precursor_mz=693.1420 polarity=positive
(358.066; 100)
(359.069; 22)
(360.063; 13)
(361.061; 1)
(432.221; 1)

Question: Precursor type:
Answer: [2M+Na]+
Question: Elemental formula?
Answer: C15H17N3O2S2
Question: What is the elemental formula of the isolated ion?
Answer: C30H34N6NaO4S4+
Question: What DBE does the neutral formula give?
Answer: 9
Question: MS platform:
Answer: Bruker timsTOF Pro 2
Question: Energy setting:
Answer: stepped 20/40/60 eV
Question: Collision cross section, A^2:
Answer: 248.1
